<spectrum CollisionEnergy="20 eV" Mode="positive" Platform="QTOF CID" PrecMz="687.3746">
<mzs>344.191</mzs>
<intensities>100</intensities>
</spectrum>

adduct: [2M+H]+
formula: C18H25N5S
